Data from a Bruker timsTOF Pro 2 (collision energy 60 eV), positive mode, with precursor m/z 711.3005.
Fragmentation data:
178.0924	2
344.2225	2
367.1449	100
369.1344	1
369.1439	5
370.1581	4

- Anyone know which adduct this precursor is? [2M+Na]+
- What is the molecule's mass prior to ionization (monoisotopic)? 344.1558
- What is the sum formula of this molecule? C19H24N2O2S
